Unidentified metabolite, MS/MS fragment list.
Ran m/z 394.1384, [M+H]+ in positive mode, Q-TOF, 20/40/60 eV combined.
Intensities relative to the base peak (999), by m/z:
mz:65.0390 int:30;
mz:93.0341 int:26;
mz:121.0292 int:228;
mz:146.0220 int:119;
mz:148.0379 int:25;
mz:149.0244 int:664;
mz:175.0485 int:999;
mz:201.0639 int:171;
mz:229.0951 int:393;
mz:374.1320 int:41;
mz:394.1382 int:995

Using [M+H]+, the arithmetic 394.1384 - 1.0073 gives 393.1311 Da for M.
Formula: C19H18F3N3O3, +2.8 ppm, RDBE 11 (one of 138 candidates at 10 ppm).
Fragment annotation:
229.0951 C11H12F3N2+, loss of C8H7NO3
201.0639 C9H8F3N2+, loss of C10H11NO3
175.0485 C7H6F3N2+, loss of C12H13NO3
149.0244 C8H5O3+, loss of C11H14F3N3
146.0220 C6H3F3N+, loss of C13H16N2O3
Likely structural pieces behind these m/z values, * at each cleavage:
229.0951 *C1CCN(c2ccc(C(F)(F)F)cn2)CC1
149.0244 *C(=O)c1cccc(C(=O)O)c1
146.0220 *c1ccc(C(F)(F)F)cn1
Our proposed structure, c1nc(N2CCC(NC(=O)c3cccc(C(=O)O)c3)CC2)ccc1C(F)(F)F, matches the formula C19H18F3N3O3.
